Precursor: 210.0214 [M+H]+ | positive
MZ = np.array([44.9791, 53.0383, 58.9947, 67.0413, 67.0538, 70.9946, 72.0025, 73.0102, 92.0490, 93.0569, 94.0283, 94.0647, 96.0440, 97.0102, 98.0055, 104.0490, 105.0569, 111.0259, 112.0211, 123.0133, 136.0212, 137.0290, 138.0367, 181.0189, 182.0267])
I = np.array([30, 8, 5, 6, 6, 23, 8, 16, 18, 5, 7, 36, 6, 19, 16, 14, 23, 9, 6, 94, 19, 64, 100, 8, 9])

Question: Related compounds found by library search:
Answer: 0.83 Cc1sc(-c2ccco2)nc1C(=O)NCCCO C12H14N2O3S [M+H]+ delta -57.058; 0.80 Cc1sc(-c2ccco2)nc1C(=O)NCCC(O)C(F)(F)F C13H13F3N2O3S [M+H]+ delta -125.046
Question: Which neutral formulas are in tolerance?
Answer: C7H9F2NS2 (-1.6 ppm), C9H7NO3S (-2.6 ppm), C6H5F2NO5 (+2.6 ppm), C7HF2N5O (-3.8 ppm)
Question: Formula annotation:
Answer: C9H7NO3S
Question: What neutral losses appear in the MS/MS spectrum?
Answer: CO (carbon monoxide) to 182.0267
Question: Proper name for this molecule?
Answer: 2-(furan-2-yl)-5-methyl-1,3-thiazole-4-carboxylic acid
Question: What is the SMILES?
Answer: Cc1sc(-c2ccco2)nc1C(=O)O
Question: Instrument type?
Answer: Orbitrap ID-X
Question: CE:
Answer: 60% (normalized)
